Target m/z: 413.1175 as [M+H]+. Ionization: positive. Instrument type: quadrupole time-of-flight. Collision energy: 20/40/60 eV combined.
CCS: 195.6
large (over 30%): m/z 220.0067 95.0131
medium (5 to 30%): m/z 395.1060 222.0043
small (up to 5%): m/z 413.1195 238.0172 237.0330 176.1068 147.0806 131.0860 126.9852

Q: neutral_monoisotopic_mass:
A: 412.1093
Q: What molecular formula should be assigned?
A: C21H20N2O5S
Q: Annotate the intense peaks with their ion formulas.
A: 395.1060 C21H19N2O4S+, 220.0067 C10H6NO3S+, 176.1068 C11H14NO+, 95.0131 C5H3O2+
Q: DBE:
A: 13
Q: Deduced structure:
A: Cc1ccc(CC(CNC(=O)c2ccc(NC(=O)c3ccco3)s2)C(=O)O)cc1
